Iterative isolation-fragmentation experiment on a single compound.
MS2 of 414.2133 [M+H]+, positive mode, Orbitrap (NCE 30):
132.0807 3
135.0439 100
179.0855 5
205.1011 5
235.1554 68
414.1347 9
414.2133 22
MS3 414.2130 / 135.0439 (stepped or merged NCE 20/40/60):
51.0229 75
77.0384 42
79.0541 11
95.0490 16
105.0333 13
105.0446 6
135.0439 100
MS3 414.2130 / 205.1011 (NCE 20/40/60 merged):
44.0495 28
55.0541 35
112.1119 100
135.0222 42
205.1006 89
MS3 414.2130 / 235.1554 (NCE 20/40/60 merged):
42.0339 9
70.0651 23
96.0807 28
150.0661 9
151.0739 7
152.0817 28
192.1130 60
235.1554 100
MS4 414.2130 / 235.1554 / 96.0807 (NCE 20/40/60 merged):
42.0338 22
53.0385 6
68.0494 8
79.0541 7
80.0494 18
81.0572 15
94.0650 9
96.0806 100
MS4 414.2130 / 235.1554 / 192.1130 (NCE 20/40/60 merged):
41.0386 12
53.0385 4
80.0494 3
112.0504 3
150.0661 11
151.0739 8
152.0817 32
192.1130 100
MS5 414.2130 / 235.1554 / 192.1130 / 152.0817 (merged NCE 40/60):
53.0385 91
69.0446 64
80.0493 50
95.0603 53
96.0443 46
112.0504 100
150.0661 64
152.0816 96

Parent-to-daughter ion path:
C21H28N5O4+, minus C13H21N5O2 gives C8H7O2+
C21H28N5O4+, minus C9H9NO3 gives C12H19N4O+, minus C6H9N3O gives C6H10N+
C21H28N5O4+, minus C9H9NO3 gives C12H19N4O+, minus C2H5N gives C10H14N3O+, minus C3H4 gives C7H10N3O+
Assigned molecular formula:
C21H27N5O4
Give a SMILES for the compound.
Cn1nc(C2CCN(CC(=O)NCc3ccc4c(c3)OCO4)CC2)n(C2CC2)c1=O
